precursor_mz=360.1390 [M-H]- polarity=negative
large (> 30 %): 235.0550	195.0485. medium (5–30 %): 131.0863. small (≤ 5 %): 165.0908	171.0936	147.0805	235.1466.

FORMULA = C18H23N3O3S
RDBE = 9
SMILES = O=S(=O)(Nc1nnc(CC2CCCC2)o1)c1ccc2c(c1)CCCC2
INSTRUMENT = Bruker timsTOF Pro 2
COLLISION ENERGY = 40 eV
CCS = 191.2
